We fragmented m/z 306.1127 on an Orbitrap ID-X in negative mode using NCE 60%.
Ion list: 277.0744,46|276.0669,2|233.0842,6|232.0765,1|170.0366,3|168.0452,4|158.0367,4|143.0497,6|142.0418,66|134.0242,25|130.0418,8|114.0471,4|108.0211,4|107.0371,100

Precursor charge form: [M-H]-. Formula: C19H17NO3. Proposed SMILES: c1ccc2cc(C(=O)Nc3ccc(OCC)cc3)c(O)cc2c1.
